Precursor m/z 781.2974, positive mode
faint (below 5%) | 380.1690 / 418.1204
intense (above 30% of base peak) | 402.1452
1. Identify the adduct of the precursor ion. [2M+Na]+
2. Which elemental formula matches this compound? C21H21N3O4
3. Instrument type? Bruker timsTOF Pro 2
4. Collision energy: 20 eV
5. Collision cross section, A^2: 275.6
